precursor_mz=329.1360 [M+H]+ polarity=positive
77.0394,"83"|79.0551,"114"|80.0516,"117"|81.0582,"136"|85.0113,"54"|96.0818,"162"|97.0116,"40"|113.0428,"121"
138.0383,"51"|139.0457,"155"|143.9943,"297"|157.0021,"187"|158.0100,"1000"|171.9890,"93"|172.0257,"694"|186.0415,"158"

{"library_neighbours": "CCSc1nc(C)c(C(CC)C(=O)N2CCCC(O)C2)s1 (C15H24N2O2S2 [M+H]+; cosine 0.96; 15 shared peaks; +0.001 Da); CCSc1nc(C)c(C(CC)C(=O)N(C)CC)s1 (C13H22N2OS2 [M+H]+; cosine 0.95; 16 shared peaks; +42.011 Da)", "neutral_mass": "328.1279", "candidate_formulas": "C23H20S (+0.5 ppm), C15H24N2O2S2 (+2.4 ppm), C10H22FN4O5P (-7.5 ppm); 57 CHNOPSFCl formulas within 10 ppm", "formula": "C15H24N2O2S2", "rdbe": "5", "smiles": "CCSc1nc(C)c(C(CC)C(=O)NCC(O)C2CC2)s1", "name": "N-(2-cyclopropyl-2-hydroxyethyl)-2-[2-(ethylsulfanyl)-4-methyl-1,3-thiazol-5-yl]butanamide", "instrument": "Bruker timsTOF Pro 2", "collision_energy": "60 eV", "ccs": "184.6"}
